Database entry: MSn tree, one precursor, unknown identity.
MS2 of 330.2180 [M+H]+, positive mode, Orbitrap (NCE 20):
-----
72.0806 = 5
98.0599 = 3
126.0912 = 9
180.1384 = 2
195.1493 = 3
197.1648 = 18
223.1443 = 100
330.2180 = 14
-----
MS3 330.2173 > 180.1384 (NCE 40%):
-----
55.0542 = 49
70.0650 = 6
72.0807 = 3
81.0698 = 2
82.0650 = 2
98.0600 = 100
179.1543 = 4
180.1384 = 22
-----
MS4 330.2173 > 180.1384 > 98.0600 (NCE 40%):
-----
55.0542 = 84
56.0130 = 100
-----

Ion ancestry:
C19H28N3O2+ -(C8H10N2O)-> C11H18NO+ -(C6H10)-> C5H8NO+
Formula	C19H27N3O2
Smiles	O=C(CC1CCN(C(=O)NCc2ccccc2)CC1)N1CCCC1
